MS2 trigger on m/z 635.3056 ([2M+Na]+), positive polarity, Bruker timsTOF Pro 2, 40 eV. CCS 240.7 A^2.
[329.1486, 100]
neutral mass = 306.1580
formula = C16H22N2O4
